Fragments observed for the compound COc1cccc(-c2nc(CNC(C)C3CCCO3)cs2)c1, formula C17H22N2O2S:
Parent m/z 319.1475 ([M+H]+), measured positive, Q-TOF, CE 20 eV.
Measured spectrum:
mz:
99.081, 114.092, 204.048, 206.047, 221.075, 319.148
Abundance:
7, 2, 100, 6, 3, 92
ion:
C6H11O+, C6H12NO+, C11H10NOS+, -, C11H13N2OS+, C17H23N2O2S+
Ion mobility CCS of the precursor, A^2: 178.4
